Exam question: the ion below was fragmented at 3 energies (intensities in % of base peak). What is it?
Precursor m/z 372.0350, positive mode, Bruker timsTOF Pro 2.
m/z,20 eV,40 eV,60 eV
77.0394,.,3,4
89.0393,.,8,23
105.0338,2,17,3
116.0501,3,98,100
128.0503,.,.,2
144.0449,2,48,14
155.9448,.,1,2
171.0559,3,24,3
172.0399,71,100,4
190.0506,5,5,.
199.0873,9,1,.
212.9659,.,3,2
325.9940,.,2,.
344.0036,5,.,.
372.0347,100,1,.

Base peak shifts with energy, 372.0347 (C17H15BrN3O2+) first, then 116.0501 (C8H6N+) at the top of the ramp.
ADDUCT	[M+H]+
FORMULA	C17H14BrN3O2
SMILES	CCN(C(=O)c1coc(-c2ccccc2)n1)c1ccc(Br)cn1
